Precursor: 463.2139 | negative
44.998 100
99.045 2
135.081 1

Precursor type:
[M+HCOO]-
Q: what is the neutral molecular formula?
C24H31FO5
What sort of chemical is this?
Steroids and steroid derivatives / Pregnane steroids
Known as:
Fluorometholone acetate
Structure, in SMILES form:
CC(=O)OC1(C(C)=O)CCC2C3CC(C)C4=CC(=O)C=CC4(C)C3(F)C(O)CC21C
Instrument:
Orbitrap ID-X
Energy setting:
NCE 60
